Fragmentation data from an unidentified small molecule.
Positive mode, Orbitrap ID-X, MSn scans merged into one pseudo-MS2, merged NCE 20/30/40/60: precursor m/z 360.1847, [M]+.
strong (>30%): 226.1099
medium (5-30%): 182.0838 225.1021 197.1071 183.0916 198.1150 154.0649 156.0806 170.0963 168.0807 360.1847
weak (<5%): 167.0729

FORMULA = C20H25FN2O3
GROUPS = aniline nitrogen, benzene ring, pyridine
NAME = Flobetapir
SMILES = c1cc(OCCOCCOCCF)ncc1C=Cc1ccc(NC)cc1
